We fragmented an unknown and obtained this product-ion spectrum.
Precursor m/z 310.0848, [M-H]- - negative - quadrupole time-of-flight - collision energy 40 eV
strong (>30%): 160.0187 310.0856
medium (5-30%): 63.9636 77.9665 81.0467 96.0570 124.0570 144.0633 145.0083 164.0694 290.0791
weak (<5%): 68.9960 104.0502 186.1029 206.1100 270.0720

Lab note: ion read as [M-H]-, so M = 310.0848 + 1.0073 = 311.0921 Da.
Mass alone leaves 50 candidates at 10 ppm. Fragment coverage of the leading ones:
C11H16F3N3O2S +1.7 ppm, 99%
C9H18F4NO4P +3.6 ppm, 87%
C8H15ClFN7O3 +3.8 ppm, 87%
C11H19FNO6P -4.3 ppm, 87%
C13H17ClF3NO2 +6.7 ppm, 87%
Evidence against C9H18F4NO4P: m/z 63.9636 is matched only by O2S- from C11H16F3N3O2S.
Record: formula C11H16F3N3O2S; mass accuracy +1.7 ppm; RDBE 4; chosen by fragment support.
Formulas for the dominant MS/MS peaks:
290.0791 C11H14F2N3O2S-, loss of hydrogen fluoride (FH)
270.0720 C11H13FN3O2S-, loss of F2H2
164.0694 C7H9F3N-, loss of C4H6N2O2S
160.0187 C4H6N3O2S-, loss of C7H9F3
145.0083 C4H5N2O2S-, loss of C7H10F3N
144.0633 C7H8F2N-, loss of C4H7FN2O2S
124.0570 C7H7FN-, loss of C4H8F2N2O2S
77.9665 NO2S-, loss of C11H15F3N2
63.9636 O2S-, loss of C11H15F3N3
Product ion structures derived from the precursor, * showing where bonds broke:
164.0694 *NC1CCCC(C(F)(F)F)C1
160.0187 *NS(=O)(=O)c1ccnn1C
145.0083 *S(=O)(=O)c1ccnn1C
77.9665 *NS(*)(=O)=O
With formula C11H16F3N3O2S, the structure that explains the spectrum is c1cnn(C)c1S(=O)(=O)NC1CCCC(C(F)(F)F)C1.
